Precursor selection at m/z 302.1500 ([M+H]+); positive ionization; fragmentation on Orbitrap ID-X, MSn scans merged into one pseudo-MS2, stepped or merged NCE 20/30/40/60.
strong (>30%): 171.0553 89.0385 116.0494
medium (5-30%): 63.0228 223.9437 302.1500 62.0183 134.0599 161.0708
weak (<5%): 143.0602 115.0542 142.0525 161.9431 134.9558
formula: C16H19N3O3
smiles: CC1COC(CO)CN1C(=O)c1ccc(-c2cn[nH]c2)cc1
